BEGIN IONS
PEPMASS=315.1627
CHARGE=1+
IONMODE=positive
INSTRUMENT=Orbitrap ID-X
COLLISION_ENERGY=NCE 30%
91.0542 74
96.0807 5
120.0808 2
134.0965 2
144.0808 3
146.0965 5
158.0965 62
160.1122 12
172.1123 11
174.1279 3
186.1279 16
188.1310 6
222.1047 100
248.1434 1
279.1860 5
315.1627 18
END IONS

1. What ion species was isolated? [M+H]+
2. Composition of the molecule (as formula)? C19H23ClN2
3. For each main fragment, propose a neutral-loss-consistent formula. 222.1047 C13H17ClN+; 188.1310 C12H16N2+; 186.1279 C13H16N+; 172.1123 C12H14N+; 160.1122 C11H14N+; 158.0965 C11H12N+; 96.0807 C6H10N+; 91.0542 C7H7+
4. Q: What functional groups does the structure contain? tertiary amine, aniline nitrogen, benzene ring, piperidine
5. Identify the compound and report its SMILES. ClC1(CNc2ccccc2)CCN(Cc2ccccc2)CC1
